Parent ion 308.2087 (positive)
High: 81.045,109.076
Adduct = [M+H]+
Formula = C15H25N5O2
Precursor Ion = C15H26N5O2+
Fragments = 109.076 C6H9N2+; 81.045 C4H5N2+
Smiles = C(=O)(N1CCOCC1)N1CCN(Cc2cnn(CC)c2)CC1
Instrument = Bruker timsTOF Pro 2
Collision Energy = 40 eV
Ccs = 174.4
